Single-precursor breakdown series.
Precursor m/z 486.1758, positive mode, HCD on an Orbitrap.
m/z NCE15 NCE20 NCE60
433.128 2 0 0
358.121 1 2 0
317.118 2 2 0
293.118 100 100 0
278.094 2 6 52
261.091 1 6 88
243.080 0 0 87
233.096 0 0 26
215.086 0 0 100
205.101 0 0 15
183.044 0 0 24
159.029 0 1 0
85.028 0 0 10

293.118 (C19H17O3+) rules the low-energy spectrum, and 215.086 (C17H11+) rules the high-energy one.
Ion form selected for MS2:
[M+NH4]+
Candidate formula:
C25H24O9
Elucidated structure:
COc1c(-c2ccccc2)cc(OC2OC(C(=O)O)C(O)C(O)C2O)c(-c2ccccc2)c1O
Which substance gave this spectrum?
Echoside B
